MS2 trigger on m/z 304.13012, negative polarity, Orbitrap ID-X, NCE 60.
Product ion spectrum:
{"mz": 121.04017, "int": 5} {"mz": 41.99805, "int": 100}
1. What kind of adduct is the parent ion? [M-H]-
2. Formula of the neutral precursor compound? C15H19N3O4
3. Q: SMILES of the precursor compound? NC(=O)c1ccc(C(=O)N2CCC(CCC(=O)O)CC2)nc1
